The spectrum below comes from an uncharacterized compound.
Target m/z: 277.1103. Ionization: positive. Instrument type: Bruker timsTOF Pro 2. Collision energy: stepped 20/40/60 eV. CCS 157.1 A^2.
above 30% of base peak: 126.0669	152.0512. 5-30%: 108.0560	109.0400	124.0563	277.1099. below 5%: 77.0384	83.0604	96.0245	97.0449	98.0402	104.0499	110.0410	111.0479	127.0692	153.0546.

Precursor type [M+H]+; M(neutral) = 277.1103 - 1.0073 = 276.1030 Da.
Of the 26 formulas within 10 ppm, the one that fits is C13H13FN4O2 (+2.8 ppm, RDBE 9).
Proposed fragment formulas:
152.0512 C8H7FNO+, loss of C5H7N3O
124.0563 C7H7FN+, loss of C6H7N3O2
109.0400 C5H5N2O+, loss of C8H9FN2O
108.0560 C5H6N3+, loss of C8H8FNO2
96.0245 C5H3FN+, loss of C8H11N3O2
83.0604 C4H7N2+, loss of C9H7FN2O2
Putative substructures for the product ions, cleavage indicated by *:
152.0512 *C(=O)CCc1cncc(F)c1
124.0563 *CCc1cncc(F)c1
109.0400 *c1cc(C)[nH]c(=O)n1
96.0245 *c1cncc(F)c1
It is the C13H13FN4O2 compound drawn as Cc1cc(NC(=O)CCc2cncc(F)c2)nc(=O)[nH]1.
